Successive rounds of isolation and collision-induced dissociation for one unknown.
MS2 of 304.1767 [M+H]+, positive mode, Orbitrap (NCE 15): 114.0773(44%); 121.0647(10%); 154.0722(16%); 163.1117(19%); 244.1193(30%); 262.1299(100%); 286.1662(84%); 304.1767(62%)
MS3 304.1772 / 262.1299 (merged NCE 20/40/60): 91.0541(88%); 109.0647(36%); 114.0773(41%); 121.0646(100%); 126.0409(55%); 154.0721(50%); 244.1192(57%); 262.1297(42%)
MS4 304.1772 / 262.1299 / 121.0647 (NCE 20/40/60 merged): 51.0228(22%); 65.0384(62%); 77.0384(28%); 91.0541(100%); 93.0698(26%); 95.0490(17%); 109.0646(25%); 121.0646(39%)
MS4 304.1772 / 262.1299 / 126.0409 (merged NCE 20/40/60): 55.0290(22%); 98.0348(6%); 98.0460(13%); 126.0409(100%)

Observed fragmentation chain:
C15H22N5O2+, minus C3H6 gives C12H16N5O2+, minus C4H7N5O gives C8H9O+
C15H22N5O2+, minus C3H6 gives C12H16N5O2+, minus C9H12O gives C3H4N5O+
Give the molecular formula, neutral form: C15H21N5O2. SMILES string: CCn1nnc(NC(=O)COc2cc(C)ccc2C(C)C)n1.
